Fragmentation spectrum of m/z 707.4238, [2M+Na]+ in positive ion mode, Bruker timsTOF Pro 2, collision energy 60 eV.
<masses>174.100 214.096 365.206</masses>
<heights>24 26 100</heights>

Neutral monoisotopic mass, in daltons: 342.2168
Identify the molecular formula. C18H26N6O
What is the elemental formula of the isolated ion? C36H52N12NaO2+
Major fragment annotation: 365.206 C18H26N6NaO+, 214.096 C10H13N3NaO+, 174.100 C8H13N3Na+
Q: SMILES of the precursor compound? O=C(NCc1ccn(C2CCCC2)n1)N1CCC(n2cccn2)CC1
